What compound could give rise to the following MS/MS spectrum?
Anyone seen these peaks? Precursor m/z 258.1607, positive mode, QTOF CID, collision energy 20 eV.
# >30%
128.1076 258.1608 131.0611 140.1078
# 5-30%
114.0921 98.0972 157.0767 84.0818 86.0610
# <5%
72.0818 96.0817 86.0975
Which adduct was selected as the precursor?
[M+H]+
Chemical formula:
C15H19N3O
Structure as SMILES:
N#Cc1ccc(NCC2CN(C3CC3)CCO2)cc1
